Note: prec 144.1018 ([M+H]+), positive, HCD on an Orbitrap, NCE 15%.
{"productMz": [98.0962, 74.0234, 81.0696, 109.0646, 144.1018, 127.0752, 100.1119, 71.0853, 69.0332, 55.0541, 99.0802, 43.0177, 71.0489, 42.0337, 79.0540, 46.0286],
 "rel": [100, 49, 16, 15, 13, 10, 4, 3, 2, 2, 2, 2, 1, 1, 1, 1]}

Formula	C7H13NO2
Smiles	CC(C1CC1)C(N)C(=O)O
Name	C7H13NO2
